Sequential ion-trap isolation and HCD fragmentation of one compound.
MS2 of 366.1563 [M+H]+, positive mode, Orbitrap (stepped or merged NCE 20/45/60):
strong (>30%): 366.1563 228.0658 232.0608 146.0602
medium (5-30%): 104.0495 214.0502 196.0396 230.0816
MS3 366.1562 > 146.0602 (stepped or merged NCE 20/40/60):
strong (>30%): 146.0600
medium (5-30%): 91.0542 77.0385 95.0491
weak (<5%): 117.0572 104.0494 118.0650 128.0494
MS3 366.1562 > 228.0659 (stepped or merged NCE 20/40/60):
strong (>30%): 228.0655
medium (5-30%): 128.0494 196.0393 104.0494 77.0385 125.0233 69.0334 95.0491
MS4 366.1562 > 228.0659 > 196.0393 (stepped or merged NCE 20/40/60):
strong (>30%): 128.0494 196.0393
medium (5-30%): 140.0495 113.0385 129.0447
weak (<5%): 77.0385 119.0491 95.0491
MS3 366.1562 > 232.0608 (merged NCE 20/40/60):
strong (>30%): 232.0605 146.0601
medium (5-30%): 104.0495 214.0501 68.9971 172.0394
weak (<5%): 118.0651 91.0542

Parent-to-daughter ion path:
C19H20N5O3+ -(C6H10N4)-> C13H10NO3+ -(CH4O)-> C12H6NO2+
Formula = C19H19N5O3
Smiles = COc1cc(=O)n(-c2ccccc2)cc1C(=O)N1CCC(n2nccn2)C1
